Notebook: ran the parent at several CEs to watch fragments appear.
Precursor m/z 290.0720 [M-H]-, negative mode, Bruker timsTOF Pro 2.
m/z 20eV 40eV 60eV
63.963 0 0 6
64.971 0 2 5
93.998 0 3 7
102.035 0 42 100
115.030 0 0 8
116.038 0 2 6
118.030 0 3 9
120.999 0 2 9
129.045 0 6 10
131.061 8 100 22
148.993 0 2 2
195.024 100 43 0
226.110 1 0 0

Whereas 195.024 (C8H7N2O2S-) is the most intense fragment under gentle conditions, 102.035 (C7H4N-) prevails under harsh ones.
Main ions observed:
195.024 C8H7N2O2S-, 102.035 C7H4N-
Molecular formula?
C12H13N5O2S
Identify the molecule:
3-cyano-N-methyl-N-[(3-methyl-1H-1,2,4-triazol-5-yl)methyl]benzene-1-sulfonamide
Propose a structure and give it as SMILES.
Cc1n[nH]c(CN(C)S(=O)(=O)c2cccc(C#N)c2)n1
